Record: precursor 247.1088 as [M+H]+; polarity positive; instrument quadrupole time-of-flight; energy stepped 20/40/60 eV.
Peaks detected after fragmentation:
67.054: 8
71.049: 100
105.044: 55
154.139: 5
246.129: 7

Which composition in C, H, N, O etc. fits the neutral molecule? C13H14N2O3. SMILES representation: N#Cc1ccc(O)c(NC(=O)CC2CCCO2)c1.
